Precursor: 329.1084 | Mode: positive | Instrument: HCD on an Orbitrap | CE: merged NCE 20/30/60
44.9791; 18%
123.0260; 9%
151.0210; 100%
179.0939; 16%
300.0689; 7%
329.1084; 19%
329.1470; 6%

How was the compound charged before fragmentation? [M]+
Neutral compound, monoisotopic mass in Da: 329.1086
Composition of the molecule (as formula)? C18H19NO3S
SMILES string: CCC1(C)Oc2ccc(NC(=O)c3ccccc3SC)cc2O1
